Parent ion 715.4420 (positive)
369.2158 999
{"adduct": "[2M+Na]+", "formula": "C20H30N2O3", "fragments": "369.2158 C20H30N2NaO3+", "instrument": "Bruker timsTOF Pro 2", "collision_energy": "40 eV", "ccs": "269.3"}
